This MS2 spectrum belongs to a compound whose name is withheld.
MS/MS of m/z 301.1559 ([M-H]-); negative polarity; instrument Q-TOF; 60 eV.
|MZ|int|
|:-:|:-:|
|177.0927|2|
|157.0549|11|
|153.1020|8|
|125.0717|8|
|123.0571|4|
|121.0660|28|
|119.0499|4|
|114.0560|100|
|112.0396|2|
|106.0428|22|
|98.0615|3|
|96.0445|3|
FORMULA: C17H22N2O3
GROUPS: amide; phenol; benzene ring; pyrrolidine
SMILES: CCc1ccc(O)c(C(=O)N2CCCC2C(=O)NC2CC2)c1
